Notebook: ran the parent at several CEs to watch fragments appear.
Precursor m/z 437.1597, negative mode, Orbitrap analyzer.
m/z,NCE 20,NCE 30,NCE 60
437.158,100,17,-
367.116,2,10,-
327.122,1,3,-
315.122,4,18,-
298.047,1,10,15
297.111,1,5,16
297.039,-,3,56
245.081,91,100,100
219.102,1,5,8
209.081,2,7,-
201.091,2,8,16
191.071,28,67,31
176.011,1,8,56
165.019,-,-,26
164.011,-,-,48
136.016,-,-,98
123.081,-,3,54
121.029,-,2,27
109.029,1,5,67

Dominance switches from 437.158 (C25H25O7-) to 245.081 (C14H13O4-) across the collision energy range.
ADDUCT	[M-H]-
FRAGMENTS	315.122 C18H19O5-; 298.047 C16H10O6-; 297.111 C18H17O4-; 297.039 C16H9O6-; 245.081 C14H13O4-; 201.091 C13H13O2-; 109.029 C6H5O2-
FORMULA	C25H26O7
SMILES	OC(Cc1c(O)cc(O)c2c(=O)c(CC=C(C)C)c(-c3ccc(O)cc3O)oc12)C(=C)C
